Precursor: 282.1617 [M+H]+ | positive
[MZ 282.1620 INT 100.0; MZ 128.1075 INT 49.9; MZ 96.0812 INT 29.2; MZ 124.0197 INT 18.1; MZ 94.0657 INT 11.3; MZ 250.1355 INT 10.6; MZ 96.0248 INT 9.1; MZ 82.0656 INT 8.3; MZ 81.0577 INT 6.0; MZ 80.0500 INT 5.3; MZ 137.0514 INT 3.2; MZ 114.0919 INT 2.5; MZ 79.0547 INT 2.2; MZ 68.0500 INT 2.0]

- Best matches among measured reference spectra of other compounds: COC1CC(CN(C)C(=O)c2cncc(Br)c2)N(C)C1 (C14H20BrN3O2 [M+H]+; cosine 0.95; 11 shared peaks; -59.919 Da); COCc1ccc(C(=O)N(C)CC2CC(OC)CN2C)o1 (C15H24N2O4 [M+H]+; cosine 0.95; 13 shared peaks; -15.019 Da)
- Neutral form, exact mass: 281.1540
- Candidate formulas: C14H20FN3O2 (+1.7 ppm), C12H25FNO3P (-4.2 ppm), C17H19N3O (+5.7 ppm), C7H17F2N9O (+7.2 ppm); 12 CHNOPSFCl formulas within 10 ppm
- What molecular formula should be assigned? C14H20FN3O2
- Ion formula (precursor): C14H21FN3O2+
- Give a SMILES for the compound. COC1CC(CN(C)C(=O)c2ccncc2F)N(C)C1
- Assigned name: 3-fluoro-N-{[(2S,4S)-4-methoxy-1-methylpyrrolidin-2-yl]methyl}-N-methylpyridine-4-carboxamide
- Instrument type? Bruker timsTOF Pro 2
- Which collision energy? stepped 20/40/60 eV
- CCS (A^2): 161.7
